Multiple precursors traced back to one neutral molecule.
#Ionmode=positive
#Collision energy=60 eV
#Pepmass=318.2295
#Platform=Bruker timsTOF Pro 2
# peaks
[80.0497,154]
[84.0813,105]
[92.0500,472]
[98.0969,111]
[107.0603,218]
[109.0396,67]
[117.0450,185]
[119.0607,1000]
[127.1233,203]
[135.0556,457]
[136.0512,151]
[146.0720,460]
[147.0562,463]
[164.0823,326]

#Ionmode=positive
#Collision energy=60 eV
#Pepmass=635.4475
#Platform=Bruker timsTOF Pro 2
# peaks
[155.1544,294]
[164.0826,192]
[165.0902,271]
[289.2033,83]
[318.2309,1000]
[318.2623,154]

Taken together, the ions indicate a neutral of 317.2222 from 318.2295 as [M+H]+, 317.2201 from 635.4475 as [2M+H]+.
FORMULA	C17H27N5O
FRAGMENTS	from the [2M+H]+ precursor, 318.2309 C17H28N5O+; 289.2033 C16H25N4O+; 164.0826 C8H10N3O+; 155.1544 C9H19N2+
SMILES	O=C(c1cn[nH]c1C1CCNC1)N1CCC(N2CCCCC2)C1
NAME	1-{1-[5-(pyrrolidin-3-yl)-1H-pyrazole-4-carbonyl]pyrrolidin-3-yl}piperidine
